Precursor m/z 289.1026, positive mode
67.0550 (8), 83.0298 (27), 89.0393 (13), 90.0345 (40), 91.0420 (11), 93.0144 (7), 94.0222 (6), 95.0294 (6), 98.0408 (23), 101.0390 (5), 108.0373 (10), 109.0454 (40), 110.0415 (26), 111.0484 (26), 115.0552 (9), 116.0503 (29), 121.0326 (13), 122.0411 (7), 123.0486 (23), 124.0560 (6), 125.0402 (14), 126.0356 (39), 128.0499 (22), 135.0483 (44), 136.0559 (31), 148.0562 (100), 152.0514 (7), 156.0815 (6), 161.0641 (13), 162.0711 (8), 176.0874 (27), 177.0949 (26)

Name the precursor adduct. [M+H]+. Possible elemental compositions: C12H14F6O (+1.5 ppm), C12H17FN2O3S (+3.2 ppm), C8H16F3N4O2P (-3.4 ppm), C20H16S (-6.8 ppm); 44 CHNOPSFCl formulas within 10 ppm. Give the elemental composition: C12H17FN2O3S. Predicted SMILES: S(=O)(=O)(NC)c1ccc(NC2CCCC2O)c(F)c1. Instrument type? Bruker timsTOF Pro 2. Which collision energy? 60 eV.
